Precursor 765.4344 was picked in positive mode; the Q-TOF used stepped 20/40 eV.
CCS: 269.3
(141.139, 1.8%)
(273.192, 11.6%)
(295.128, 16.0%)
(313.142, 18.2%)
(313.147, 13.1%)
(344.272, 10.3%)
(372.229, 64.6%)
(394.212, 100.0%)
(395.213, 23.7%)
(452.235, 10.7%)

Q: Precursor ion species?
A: [2M+Na]+
Q: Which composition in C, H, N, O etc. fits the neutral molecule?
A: C21H29N3O3
Q: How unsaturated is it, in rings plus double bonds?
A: 9
Q: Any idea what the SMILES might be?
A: CC(=O)NCC(=O)N1CCCC2CN(C(=O)c3cccc(C)c3C)CCC21
